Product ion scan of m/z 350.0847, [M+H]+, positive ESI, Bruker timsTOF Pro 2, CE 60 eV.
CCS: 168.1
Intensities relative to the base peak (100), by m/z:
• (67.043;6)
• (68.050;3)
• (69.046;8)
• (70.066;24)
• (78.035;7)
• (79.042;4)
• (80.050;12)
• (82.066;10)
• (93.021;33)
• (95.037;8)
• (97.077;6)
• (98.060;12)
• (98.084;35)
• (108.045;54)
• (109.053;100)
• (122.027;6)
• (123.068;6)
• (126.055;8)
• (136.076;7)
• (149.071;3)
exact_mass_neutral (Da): 349.0766
Write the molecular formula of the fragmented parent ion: C12H20N3O5S2+
Major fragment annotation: 109.053 C6H7NO+; 108.045 C6H6NO+; 98.084 C5H10N2+; 95.037 C5H5NO+; 93.021 C5H3NO+; 82.066 C5H8N+; 80.050 C5H6N+; 70.066 C4H8N+
m/z 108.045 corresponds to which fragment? C6H6NO+
What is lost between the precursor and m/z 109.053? C6H13N2O4S2
Deduce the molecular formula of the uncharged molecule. C12H19N3O5S2
RDB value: 5
Functional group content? methoxy, sulfonamide, pyridine
In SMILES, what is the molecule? COc1cncc(S(=O)(=O)N2CCCN(S(C)(=O)=O)CC2)c1
